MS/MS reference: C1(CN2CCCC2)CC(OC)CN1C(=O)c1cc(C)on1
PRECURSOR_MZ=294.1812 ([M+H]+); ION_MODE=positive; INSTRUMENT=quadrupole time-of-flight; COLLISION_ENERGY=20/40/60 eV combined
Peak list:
- Dominant, > 30 %: 294.1819 [C15H24N3O3+]	223.1083 [C11H15N2O3+]	110.0241 [C5H4NO2+]
- Intermediate, 5–30 %: 108.0449 [C6H6NO+]	80.0495 [C5H6N+]
- Minor, ≤ 5 %: 191.0818 [C10H11N2O2+]	149.0713 [C8H9N2O+]	136.1126 [C9H14N+]	128.1069 [C7H14NO+]	121.0789	97.0650 [C6H9O+]	84.0812 [C5H10N+]	84.0445 [C4H6NO+]	82.0653 [C5H8N+]
CCS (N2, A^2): 169.5
